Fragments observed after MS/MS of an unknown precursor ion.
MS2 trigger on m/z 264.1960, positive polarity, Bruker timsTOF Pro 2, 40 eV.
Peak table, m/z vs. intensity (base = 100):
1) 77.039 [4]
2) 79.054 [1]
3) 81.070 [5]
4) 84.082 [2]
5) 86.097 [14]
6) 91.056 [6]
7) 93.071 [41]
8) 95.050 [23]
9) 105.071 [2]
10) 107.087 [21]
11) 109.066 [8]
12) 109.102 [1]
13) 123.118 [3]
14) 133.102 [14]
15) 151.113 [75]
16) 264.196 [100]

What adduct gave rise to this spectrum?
[M+H]+
MolecularFormula:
C16H25NO2
Proposed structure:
O=C(N1CCCCC1)C12CC3CC(CC(O)(C3)C1)C2
